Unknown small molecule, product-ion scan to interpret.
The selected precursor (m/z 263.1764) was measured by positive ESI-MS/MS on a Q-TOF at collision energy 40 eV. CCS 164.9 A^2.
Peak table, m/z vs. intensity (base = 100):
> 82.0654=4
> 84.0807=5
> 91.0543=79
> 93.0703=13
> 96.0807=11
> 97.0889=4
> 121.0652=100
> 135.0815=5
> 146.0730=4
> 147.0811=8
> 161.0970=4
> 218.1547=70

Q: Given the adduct [M+H]+, what is the neutral mass? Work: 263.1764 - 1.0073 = 262.1691 Da.
The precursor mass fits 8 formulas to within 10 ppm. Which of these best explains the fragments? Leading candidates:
C12H23FN2O3 -0.6 ppm, 5%
C8H22N8S +1.2 ppm, 9%
C15H22N2O2 +3.8 ppm, 96%
C10H23ClN6 +7.1 ppm, 10%
C8H19FN8O +9.7 ppm, 14%
C15H22N2O2 explains the most fragment signal, so it is taken as the formula (+3.8 ppm, 6 rings plus double bonds).
Here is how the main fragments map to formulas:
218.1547 C14H20NO+, loss of formamide (or NH3 + CO) (CH3NO)
147.0811 C10H11O+, loss of C5H12N2O
135.0815 C9H11O+, loss of C6H12N2O
121.0652 C8H9O+, loss of C7H14N2O
96.0807 C6H10N+, loss of C9H13NO2
93.0703 C7H9+, loss of C8H14N2O2
91.0543 C7H7+, loss of C8H16N2O2; benzyl/tropylium
84.0807 C5H10N+, loss of C10H13NO2; tetrahydropyridinium (piperidine type)
82.0654 C5H8N+, loss of C10H15NO2
Parts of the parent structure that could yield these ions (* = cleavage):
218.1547 *CN1CCCC(Cc2ccccc2OC)C1
135.0815 *C(*)Cc1ccccc1OC
121.0652 *Cc1ccccc1OC
93.0703 *Cc1ccccc1*
Our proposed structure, COc1ccccc1CC1CCCN(CC(N)=O)C1, matches the formula C15H22N2O2.
